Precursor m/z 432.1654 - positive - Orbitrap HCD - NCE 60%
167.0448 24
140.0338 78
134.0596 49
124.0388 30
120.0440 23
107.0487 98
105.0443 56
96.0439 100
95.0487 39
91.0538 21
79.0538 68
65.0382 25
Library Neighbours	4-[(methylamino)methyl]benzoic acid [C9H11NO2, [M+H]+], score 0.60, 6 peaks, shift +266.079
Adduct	[M+H]+
Formula	C23H21N5O4
Rdbe	16
Groups	amide; methoxy; benzene ring; pyridine
Smiles	COc1ccccc1C=NNC(=O)c1cccc(C(=O)NN=Cc2ccccc2OC)n1
